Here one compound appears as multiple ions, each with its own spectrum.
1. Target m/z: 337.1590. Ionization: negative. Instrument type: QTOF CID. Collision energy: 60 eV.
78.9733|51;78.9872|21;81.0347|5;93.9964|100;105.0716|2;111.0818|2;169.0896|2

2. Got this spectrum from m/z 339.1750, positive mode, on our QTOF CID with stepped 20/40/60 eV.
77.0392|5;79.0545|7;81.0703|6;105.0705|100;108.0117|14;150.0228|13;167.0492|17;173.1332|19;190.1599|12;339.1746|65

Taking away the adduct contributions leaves 338.1663 from 337.1590 as [M-H]-; 338.1677 from 339.1750 as [M+H]+.
Composition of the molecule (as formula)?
C17H26N2O3S
Fragment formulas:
from the [M+H]+ precursor, 190.1599 C13H20N+; 173.1332 C13H17+; 150.0228 C4H8NO3S+; 108.0117 C2H6NO2S+; 105.0705 C8H9+
Connectivity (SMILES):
c1ccc(C2(CNC(=O)CCNS(C)(=O)=O)CCCC2)cc1C
Proper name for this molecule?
3-methanesulfonamido-N-{[1-(3-methylphenyl)cyclopentyl]methyl}propanamide
